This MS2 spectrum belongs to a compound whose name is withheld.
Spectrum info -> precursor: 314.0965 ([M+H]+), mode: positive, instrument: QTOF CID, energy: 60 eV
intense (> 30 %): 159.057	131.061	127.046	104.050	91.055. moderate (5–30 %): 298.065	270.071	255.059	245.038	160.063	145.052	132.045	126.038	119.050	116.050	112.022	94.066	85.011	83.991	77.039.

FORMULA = C16H15N3O2S
SMILES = CC(C)c1ncc(-c2nc(-c3ccc4c(c3)CCO4)no2)s1
